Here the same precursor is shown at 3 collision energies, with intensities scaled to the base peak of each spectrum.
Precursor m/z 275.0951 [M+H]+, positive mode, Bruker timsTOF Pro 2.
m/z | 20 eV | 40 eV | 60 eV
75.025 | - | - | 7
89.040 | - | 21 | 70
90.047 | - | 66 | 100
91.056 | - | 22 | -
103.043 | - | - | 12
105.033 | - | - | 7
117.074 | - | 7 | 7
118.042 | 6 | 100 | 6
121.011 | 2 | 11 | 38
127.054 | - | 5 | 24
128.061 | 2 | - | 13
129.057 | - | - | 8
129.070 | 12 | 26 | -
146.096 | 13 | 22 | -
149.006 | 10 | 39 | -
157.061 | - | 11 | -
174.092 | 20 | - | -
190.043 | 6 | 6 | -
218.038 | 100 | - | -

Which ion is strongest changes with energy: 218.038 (C10H8N3OS+) at the low end, 90.047 (C7H6+) at the high end.
1. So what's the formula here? C13H14N4OS
2. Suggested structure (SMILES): O=C(NC1CC1)c1ccc(CSc2nnc[nH]2)cc1
